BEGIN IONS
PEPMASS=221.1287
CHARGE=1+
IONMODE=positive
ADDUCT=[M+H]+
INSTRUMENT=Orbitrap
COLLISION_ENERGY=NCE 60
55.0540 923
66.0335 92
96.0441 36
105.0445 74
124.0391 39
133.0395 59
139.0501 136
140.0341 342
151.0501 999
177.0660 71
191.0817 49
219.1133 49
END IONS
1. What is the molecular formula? C12H16N2O2
2. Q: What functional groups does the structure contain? carboxylic acid, aniline nitrogen, pyridine, piperidine
3. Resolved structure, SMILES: n1ccc(C(=O)O)cc1N1CCCC(C)C1
